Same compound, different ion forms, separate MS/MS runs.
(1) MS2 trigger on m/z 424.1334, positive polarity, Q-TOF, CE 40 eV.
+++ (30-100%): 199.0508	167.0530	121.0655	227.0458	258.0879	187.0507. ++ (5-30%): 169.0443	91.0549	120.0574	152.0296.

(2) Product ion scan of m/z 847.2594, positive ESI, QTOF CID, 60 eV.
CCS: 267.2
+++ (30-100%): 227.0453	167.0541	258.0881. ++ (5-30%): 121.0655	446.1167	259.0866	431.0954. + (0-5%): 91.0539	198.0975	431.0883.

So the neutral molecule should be 423.1261 from 424.1334 as [M+H]+, 423.1261 from 847.2594 as [2M+H]+.
{"formula": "C22H21N3O4S", "fragments": "from the [M+H]+ precursor, 258.0879 C13H12N3O3+, 227.0458 C12H7N2O3+, 199.0508 C11H7N2O2+, 187.0507 C10H7N2O2+, 167.0530 C9H11OS+", "smiles": "CC(c1ccc(S(C)=O)cc1)N(C)C(=O)Cn1cnc2c(oc3ccccc32)c1=O"}
